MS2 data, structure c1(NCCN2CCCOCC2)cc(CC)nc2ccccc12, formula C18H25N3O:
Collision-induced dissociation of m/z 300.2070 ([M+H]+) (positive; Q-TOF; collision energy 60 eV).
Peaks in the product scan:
HIGH [> 30 %] | 86.097, 100.076, 128.108, 142.066, 143.073, 156.081, 157.087, 169.076, 171.103, 183.092, 184.100, 185.107
CCS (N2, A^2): 174.7
